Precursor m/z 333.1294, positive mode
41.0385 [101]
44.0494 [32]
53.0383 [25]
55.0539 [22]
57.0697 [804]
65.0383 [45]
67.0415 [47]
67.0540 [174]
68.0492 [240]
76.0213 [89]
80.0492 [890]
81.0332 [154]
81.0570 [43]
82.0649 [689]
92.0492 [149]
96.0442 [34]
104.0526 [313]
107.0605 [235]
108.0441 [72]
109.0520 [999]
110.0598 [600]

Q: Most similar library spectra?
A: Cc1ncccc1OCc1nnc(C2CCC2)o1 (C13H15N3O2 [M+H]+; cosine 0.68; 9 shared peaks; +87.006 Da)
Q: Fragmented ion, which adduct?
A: [M+H]+
Q: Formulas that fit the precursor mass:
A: C19H18F2O3 (-0.8 ppm), C11H20ClF3N4O2 (-1.7 ppm), C14H24N2O3S2 (-2.1 ppm), C14H18F6O2 (+3.1 ppm); 34 CHNOPSFCl formulas within 5 ppm
Q: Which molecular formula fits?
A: C14H24N2O3S2
Q: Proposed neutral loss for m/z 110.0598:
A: C8H17NO2S2
Q: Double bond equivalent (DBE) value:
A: 4
Q: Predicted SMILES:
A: CC(C)CS(=O)(=O)NCC(c1ccoc1)N1CCSCC1
Q: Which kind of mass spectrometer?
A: Orbitrap ID-X
Q: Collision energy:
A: NCE 60
